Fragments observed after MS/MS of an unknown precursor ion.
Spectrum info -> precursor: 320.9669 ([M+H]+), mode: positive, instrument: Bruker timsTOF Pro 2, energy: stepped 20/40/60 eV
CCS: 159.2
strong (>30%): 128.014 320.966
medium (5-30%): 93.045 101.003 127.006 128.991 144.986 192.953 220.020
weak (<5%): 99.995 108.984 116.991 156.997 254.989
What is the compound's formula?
C11H7Cl2FN2O2S
Proposed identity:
2-chloro-N-(3-chloropyridin-2-yl)-4-fluorobenzene-1-sulfonamide
Structure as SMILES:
O=S(=O)(Nc1ncccc1Cl)c1ccc(F)cc1Cl
